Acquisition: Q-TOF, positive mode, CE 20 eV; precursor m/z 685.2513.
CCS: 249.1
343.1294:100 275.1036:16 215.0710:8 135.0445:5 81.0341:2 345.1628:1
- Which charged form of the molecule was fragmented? [2M+H]+
- Computed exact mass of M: 342.1216
- What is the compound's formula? C18H18N2O5
- Give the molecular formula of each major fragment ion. 343.1294 C18H19N2O5+, 275.1036 C14H15N2O4+, 215.0710 C13H11O3+, 135.0445 C8H7O2+
- Is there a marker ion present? 135.0445 = methylenedioxybenzyl or methoxybenzoyl
- Best-matching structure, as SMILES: N1(Cc2ccco2)CC(C(=O)NCc2ccc3c(c2)OCO3)CC1=O
